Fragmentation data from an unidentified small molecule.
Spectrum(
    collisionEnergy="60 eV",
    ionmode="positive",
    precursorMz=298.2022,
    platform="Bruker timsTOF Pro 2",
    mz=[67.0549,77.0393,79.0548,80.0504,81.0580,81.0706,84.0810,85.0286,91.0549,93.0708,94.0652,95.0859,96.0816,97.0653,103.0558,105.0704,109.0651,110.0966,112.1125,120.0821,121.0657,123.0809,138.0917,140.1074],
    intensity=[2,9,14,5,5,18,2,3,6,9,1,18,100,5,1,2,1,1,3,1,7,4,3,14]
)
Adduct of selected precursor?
[M+H]+
Elemental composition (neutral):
C16H27NO4
Which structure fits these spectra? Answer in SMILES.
O=C(O)CCC1CCCN(C(=O)CCC2CCCCO2)C1
